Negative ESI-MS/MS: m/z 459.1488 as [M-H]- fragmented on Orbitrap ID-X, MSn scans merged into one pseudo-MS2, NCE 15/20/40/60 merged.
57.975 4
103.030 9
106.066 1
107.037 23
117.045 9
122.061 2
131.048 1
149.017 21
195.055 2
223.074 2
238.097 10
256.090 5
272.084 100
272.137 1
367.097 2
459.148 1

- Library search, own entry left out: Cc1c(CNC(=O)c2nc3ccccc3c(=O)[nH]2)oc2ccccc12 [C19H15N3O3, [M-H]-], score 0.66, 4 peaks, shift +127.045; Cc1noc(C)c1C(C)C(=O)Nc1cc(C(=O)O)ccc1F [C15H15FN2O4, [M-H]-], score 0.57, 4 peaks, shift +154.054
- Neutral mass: 460.1569
- Candidate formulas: C12H26ClF5N8OS (+0.4 ppm), C18H34Cl2N2O5S (-1.0 ppm), C25H24N4O3S (-1.8 ppm), C12H29ClF3N6O5P (-3.7 ppm); 145 CHNOPSFCl formulas within 5 ppm
- State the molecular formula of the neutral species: C25H24N4O3S
- For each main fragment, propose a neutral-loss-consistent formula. 238.097 C14H12N3O-; 149.017 C7H5N2S-; 117.045 C7H5N2-; 103.030 C6H3N2-; 57.975 CNS-
- Substructure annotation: amide, lactam, methoxy, benzene ring, pyridine
- Write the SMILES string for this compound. C(=O)(CC1C(=O)N(c2ccc(OC)cc2)C(=S)N1Cc1ccncc1)Nc1cccc(C)c1
